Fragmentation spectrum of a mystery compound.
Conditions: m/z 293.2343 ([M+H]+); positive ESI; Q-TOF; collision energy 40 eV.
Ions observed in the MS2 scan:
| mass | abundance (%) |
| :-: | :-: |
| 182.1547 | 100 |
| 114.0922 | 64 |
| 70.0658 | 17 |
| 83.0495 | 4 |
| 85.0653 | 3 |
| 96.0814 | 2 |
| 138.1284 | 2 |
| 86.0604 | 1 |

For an [M+H]+ ion, the uncharged species has mass 293.2343 - 1.0073 = 292.2270 Da.
There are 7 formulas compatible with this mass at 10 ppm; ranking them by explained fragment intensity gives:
C16H28N4O +2.4 ppm, 100%
C9H25FN10 +7.7 ppm, 67%
C13H29FN4O2 -1.5 ppm, 44%
C14H33N2O2P -3.2 ppm, 44%
C13H32N4OS -9.1 ppm, 44%
Note: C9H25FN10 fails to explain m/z 114.0922, but C16H28N4O accounts for it as C6H12NO+.
Final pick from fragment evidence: C16H28N4O, at +2.4 ppm, RDBE 5.
Identify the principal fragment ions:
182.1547 C11H20NO+, loss of C5H9N3
114.0922 C6H12NO+, loss of C10H17N3
85.0653 C5H9O+, loss of C11H20N4
83.0495 C5H7O+, loss of C11H22N4
70.0658 C4H8N+, loss of C12H21N3O
Output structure CCc1nnc(CN(CC2CCCO2)C2CCCC2)n1C, formula C16H28N4O.
